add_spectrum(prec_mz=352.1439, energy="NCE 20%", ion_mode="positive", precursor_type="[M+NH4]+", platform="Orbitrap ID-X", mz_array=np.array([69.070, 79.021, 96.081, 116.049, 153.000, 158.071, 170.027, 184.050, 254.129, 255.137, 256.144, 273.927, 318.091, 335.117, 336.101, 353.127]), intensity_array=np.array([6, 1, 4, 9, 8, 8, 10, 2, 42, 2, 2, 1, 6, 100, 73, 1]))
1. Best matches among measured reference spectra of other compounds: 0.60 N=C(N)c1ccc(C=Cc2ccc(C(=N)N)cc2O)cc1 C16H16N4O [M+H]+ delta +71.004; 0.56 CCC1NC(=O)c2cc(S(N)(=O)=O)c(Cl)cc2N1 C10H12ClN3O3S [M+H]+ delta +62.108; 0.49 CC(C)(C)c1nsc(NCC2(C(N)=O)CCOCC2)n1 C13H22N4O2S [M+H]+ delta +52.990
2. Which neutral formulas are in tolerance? C15H18N4O3S (+0.3 ppm), C13H20FN2O5P (+2.1 ppm), C12H22ClF3N2OS (+2.2 ppm), C15H16ClFN6 (-2.5 ppm), C12H25ClFO5P (-3.4 ppm); 41 CHNOPSFCl formulas within 5 ppm
3. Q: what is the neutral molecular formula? C15H18N4O3S
4. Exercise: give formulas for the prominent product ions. 335.117 C15H19N4O3S+; 254.129 C15H16N3O+; 170.027 C7H8NO2S+
5. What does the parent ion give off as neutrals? H3N (ammonia from the adduct) to 335.117
6. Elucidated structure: CCC(C#N)(CC)c1nc(Cc2cccc(S(N)(=O)=O)c2)no1
